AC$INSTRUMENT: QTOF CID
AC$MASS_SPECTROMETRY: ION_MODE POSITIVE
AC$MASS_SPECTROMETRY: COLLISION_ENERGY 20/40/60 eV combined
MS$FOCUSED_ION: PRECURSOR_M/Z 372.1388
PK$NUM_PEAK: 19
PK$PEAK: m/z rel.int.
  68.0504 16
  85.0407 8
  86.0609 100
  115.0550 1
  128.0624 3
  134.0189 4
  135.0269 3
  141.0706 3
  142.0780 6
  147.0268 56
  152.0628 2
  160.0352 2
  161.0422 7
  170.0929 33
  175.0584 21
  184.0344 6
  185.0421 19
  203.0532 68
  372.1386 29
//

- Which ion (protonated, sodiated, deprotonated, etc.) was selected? [M+H]+
- Any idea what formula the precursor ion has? C19H22N3O3S+
- Major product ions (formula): 203.0532 C12H11OS+, 147.0268 C9H7S+, 86.0609 C4H8NO+
- Identify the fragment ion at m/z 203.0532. C12H11OS+
- What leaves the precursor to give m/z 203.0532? C7H11N3O2
- Top-ranked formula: C19H21N3O3S
- Number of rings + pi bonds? 11
- Structure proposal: Cc1nnc(C2CC(O)CN2C(=O)CCCc2csc3ccccc23)o1
